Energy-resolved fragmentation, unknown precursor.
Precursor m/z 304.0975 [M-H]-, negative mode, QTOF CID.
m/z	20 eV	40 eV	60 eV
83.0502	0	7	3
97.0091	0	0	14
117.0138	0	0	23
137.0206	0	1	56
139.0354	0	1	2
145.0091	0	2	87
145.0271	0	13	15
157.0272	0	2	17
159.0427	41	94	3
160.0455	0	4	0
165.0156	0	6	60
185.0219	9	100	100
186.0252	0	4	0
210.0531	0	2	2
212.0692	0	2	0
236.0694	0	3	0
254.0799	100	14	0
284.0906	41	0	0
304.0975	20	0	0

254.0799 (C13H11F3NO-) dominates at low energy and 185.0219 (C9H4F3O-) at high energy.
Question: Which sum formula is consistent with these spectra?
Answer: C14H15F4NO2
Question: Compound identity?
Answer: 1-[(2S,4S)-4-fluoro-2-(hydroxymethyl)pyrrolidin-1-yl]-2-[4-(trifluoromethyl)phenyl]ethan-1-one
Question: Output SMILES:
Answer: O=C(Cc1ccc(C(F)(F)F)cc1)N1CC(F)CC1CO
